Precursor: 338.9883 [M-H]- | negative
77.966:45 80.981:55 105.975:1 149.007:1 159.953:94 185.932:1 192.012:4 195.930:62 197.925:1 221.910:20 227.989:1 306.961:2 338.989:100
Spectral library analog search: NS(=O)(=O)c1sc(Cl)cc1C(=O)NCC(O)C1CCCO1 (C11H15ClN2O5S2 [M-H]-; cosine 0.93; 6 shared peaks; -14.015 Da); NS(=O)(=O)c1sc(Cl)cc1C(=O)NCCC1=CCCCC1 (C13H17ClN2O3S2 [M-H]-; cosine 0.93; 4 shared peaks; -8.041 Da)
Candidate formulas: C10H13ClN2O5S2 (+0.4 ppm), C9H15Cl2FO6S (+1.6 ppm), C17H6FO5P (+5.6 ppm), C16H8N2O3S2 (-6.1 ppm), C10H14Cl2N4OS2 (-8.9 ppm); 127 CHNOPSFCl formulas within 10 ppm
Assigned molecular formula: C10H13ClN2O5S2
What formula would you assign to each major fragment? 221.910 C5HClNO3S2-; 195.930 C4H3ClNO2S2-; 159.953 C4H2NO2S2-; 80.981 C4HS-; 77.966 NO2S-
Unsaturation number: 5
Molecular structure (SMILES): COC(=O)CCCNC(=O)c1cc(Cl)sc1S(N)(=O)=O
MS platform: Bruker timsTOF Pro 2
Collision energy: 20/40/60 eV combined
Collision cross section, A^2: 170.2
